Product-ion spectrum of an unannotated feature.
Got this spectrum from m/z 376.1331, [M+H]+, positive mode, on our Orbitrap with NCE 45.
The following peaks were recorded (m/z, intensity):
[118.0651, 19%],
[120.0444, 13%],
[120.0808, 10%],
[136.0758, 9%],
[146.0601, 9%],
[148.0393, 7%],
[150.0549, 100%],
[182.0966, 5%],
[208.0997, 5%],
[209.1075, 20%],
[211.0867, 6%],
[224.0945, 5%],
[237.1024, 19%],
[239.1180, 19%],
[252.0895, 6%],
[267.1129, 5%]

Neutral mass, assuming [M+H]+: 376.1331 - 1.0073 = 375.1258 Da.
formula_candidates=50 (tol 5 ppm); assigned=C18H21N3O4S; error=+1.5 ppm; rdbe=10
Sub-formulas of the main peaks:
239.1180 C15H15N2O+, loss of C3H7NO3S
237.1024 C15H13N2O+, loss of C3H9NO3S
209.1075 C14H13N2+, loss of C4H9NO4S
150.0549 C8H8NO2+, loss of C10H14N2O2S
148.0393 C8H6NO2+, loss of C10H16N2O2S
146.0601 C9H8NO+, loss of C9H14N2O3S
120.0808 C8H10N+, loss of C10H12N2O4S
120.0444 C7H6NO+, loss of C11H16N2O3S
118.0651 C8H8N+, loss of C10H14N2O4S
Substructure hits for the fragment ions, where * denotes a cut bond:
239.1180 *c1ccc(CC(=O)N2CCc3ccc(*)cc32)nc1
237.1024 *c1ccc(CC(=O)N2CCc3ccc(*)cc32)nc1
150.0549 *C(=O)Cc1ccc(OC)cn1
148.0393 *C(=O)Cc1ccc(OC)cn1
So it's CCNS(=O)(=O)c1ccc2c(c1)N(C(=O)Cc1ccc(OC)cn1)CC2, which fits C18H21N3O4S.
